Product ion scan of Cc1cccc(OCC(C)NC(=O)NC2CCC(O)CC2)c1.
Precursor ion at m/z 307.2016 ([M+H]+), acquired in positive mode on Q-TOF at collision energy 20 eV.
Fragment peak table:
[
149.097:8 <C10H13O+>
166.123:100 <C10H16NO+>
199.145:8 <C10H19N2O2+>
307.202:5 <C17H27N2O3+>
]
CCS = 184.1
